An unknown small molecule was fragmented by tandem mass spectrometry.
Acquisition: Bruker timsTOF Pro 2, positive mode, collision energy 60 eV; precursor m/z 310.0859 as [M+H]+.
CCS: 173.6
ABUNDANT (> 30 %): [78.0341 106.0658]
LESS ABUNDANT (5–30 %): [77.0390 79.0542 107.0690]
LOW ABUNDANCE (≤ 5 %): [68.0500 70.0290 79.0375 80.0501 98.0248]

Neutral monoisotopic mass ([M+H]+): 310.0859 - 1.0073 = 309.0786 Da
Of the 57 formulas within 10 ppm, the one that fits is C13H15N3O4S (+1.0 ppm, RDBE 8).
Product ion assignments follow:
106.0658 C7H8N+, loss of C6H8N2O4S
78.0341 C5H4N+, loss of C8H12N2O4S
77.0390 C6H5+, loss of C7H11N3O4S
So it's C(=O)(NC(C)c1ccccn1)c1ccc(S(=O)(=O)NC)o1, which fits C13H15N3O4S.
